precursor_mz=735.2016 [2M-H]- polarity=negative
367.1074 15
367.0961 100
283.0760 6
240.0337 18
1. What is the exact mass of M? 368.1042
2. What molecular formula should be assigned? C16H20N2O6S
3. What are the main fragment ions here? 283.0760 C12H15N2O4S-; 240.0337 C10H10NO4S-
4. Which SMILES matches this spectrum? O=C(O)CC1CN(C(=O)c2ccc(N3CCCS3(=O)=O)cc2)CCO1
5. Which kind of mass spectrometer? Bruker timsTOF Pro 2
6. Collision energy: 40 eV
7. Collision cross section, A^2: 250.3
